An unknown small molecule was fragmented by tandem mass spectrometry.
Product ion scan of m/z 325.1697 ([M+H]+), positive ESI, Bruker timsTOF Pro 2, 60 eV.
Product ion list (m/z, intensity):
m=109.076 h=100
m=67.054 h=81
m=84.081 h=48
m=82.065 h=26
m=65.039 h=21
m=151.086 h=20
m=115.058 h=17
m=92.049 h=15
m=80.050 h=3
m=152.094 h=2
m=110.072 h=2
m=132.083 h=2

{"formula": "C15H24N4O2S", "smiles": "O=C(NC1CCCC1SC)NC1(c2noc(C)n2)CCCC1"}
